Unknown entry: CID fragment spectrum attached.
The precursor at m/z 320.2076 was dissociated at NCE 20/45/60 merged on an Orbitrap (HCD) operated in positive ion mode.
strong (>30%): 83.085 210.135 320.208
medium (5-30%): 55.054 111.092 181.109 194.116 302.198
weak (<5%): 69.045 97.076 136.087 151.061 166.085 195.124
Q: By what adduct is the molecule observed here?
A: [M+H]+
Q: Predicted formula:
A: C16H25N5O2
Q: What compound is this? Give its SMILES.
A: COc1nc(CNC(=O)C2CCCCC2)nc(N2CCCC2)n1
